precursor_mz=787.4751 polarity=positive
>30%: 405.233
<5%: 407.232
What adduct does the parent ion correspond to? [2M+Na]+. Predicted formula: C21H32F2N2O2. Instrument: Bruker timsTOF Pro 2. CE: 40 eV. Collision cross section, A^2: 275.4.
